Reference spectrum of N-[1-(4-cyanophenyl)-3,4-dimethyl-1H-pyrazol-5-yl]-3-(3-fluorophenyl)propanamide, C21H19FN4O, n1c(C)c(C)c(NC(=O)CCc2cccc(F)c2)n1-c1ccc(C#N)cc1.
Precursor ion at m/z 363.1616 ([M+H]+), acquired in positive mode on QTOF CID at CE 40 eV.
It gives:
103.0547 43 C8H7+
123.0607 127 C8H8F+
145.0762 55
155.0609 129
157.0639 76
172.0876 67
186.1032 31
196.0871 43 C12H10N3+
213.1141 999
Collision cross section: 187.0
